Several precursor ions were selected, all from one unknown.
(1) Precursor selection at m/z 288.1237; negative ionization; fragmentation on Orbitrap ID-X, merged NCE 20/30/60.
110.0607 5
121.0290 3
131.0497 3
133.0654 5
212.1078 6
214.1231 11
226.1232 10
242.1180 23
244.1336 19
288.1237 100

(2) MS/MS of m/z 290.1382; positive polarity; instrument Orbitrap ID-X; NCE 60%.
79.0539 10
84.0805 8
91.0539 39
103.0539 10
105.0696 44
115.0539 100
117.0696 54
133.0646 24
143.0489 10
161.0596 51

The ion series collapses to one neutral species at 289.1310 from 288.1237 as [M-H]-; 289.1309 from 290.1382 as [M+H]+.
Q: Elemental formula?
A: C16H19NO4
Q: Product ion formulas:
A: from the [M+H]+ precursor, 161.0596 C10H9O2+, 117.0696 C9H9+, 115.0539 C9H7+, 105.0696 C8H9+, 91.0539 C7H7+
Q: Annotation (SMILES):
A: O=C(O)C1CCCCN1C(=O)c1cccc2c1COCC2
